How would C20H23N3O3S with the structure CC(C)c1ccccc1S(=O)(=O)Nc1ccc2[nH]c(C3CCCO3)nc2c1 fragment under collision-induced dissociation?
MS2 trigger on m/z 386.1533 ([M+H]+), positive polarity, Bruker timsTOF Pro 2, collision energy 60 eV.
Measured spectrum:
1) 133.065 / 18
2) 146.072 / 100 (C8H8N3+)
3) 158.077 / 51
4) 170.072 / 40 (C10H8N3+)
5) 172.088 / 67 (C10H10N3+)
6) 184.088 / 46 (C11H10N3+)
7) 185.096 / 88
8) 203.106 / 59
Collision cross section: 200.3
